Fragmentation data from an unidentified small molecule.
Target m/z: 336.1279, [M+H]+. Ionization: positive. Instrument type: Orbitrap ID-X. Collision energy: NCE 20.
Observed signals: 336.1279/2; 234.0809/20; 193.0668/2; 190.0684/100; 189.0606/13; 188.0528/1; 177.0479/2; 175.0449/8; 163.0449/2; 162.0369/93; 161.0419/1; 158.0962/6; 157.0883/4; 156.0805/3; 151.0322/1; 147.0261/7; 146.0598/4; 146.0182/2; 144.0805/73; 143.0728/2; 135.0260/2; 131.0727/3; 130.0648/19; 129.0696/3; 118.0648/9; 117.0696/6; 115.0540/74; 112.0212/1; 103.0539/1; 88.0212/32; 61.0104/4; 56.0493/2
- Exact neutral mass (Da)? 335.1205
- formula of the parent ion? C18H18N5S+
- Base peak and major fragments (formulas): 234.0809 C10H12N5S+; 190.0684 C11H12NS+; 189.0606 C11H11NS+; 158.0962 C11H12N+; 144.0805 C10H10N+; 130.0648 C9H8N+; 115.0540 C9H7+; 88.0212 C3H6NS+
- Ion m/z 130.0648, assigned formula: C9H8N+
- what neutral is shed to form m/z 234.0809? C8H6
- What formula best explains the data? C18H17N5S
- Unsaturation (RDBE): 13
- Contained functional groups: secondary amine; thioether; benzene ring; alkyne
- Which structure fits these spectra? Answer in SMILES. n1nc(SCCNCC#Cc2ccccc2)n(-c2ccccc2)n1
